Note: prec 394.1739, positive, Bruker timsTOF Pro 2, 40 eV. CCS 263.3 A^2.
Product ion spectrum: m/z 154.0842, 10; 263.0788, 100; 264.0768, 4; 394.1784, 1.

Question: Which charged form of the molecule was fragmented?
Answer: [M+Na]+
Question: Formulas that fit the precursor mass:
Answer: C20H25N3O4 (+0.5 ppm), C15H28F3N3O2S (-2.0 ppm), C17H26FN3O5 (-2.6 ppm); 59 CHNOPSFCl formulas within 10 ppm
Question: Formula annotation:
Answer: C20H25N3O4
Question: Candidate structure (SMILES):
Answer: Cc1ccc(Cn2cccc(NC(=O)N3CC(C)OC(CO)C3)c2=O)cc1
